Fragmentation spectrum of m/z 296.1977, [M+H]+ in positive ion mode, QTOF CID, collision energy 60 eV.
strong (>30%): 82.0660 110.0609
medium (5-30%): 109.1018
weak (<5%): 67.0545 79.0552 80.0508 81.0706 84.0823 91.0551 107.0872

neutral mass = 295.1896
precursor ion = C15H26N3O3+
fragments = 110.0609 C6H8NO+; 109.1018 C8H13+; 82.0660 C5H8N+
formula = C15H25N3O3
rdbe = 5
groups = urea
name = 1-[(6,6-dimethyloxan-2-yl)methyl]-3-[(2-ethyl-1,3-oxazol-4-yl)methyl]urea
smiles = CCc1nc(CNC(=O)NCC2CCCC(C)(C)O2)co1
